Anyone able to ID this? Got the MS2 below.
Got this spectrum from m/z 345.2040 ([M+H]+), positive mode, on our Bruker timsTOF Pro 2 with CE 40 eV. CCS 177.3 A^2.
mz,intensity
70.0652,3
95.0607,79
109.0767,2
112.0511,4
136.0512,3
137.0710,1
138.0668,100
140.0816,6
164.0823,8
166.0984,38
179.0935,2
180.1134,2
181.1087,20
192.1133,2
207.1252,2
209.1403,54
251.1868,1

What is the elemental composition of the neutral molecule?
C17H24N6O2
Proper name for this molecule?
1-[4-(4-ethoxypyrimidin-2-yl)piperazin-1-yl]-3-(1-methyl-1H-pyrazol-4-yl)propan-1-one
Give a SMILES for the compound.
CCOc1ccnc(N2CCN(C(=O)CCc3cnn(C)c3)CC2)n1
